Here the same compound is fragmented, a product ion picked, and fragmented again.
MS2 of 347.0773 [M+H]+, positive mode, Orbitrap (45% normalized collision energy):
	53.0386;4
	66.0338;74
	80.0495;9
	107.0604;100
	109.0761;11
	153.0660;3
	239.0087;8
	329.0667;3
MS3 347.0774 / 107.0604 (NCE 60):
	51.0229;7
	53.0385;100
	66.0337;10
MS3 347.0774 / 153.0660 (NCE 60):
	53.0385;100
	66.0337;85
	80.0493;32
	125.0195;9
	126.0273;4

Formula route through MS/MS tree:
C16H13F2N4OS+, minus C10H6F2N2OS gives C6H7N2+
Formula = C16H12F2N4OS
Smiles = Cc1ncnc(C(=O)Nc2nc(-c3ccc(F)cc3F)cs2)c1C
